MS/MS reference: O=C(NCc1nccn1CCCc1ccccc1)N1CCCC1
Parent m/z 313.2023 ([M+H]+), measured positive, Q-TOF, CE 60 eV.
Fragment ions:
HIGH (over 30%)	91.0544 [C7H7+]
MID (5 to 30%)	81.0450 [C4H5N2+]; 95.0605 [C5H7N2+]; 130.0656; 169.0765; 171.0920; 199.1242 [C13H15N2+]
LOW (up to 5%)	103.0544 [C8H7+]; 115.0549; 143.0730; 144.0810
